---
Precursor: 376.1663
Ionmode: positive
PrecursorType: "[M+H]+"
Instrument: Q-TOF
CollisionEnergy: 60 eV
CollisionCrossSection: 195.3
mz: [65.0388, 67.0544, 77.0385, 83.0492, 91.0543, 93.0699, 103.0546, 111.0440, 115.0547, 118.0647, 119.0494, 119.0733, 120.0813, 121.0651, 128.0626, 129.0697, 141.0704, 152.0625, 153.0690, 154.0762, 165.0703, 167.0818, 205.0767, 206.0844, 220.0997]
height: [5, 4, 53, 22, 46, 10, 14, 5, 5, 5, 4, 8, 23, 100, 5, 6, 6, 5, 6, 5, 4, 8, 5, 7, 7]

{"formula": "C22H21N3O3", "precursor_ion": "C22H22N3O3+", "smiles": "O=C(O)C12CC(C(=O)NCc3cccc(Cn4cnc5ccccc54)c3)(C1)C2"}
